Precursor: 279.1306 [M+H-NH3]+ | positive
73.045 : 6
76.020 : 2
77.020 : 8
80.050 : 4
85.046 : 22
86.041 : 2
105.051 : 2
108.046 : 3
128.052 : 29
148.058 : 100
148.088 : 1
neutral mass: 295.1496
formula: C15H19F2N3O
smiles: NC1c2ccccc2CC1NC(=O)N1CCC(F)(F)CC1
instrument: Bruker timsTOF Pro 2
collision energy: 40 eV
ccs: 171.7
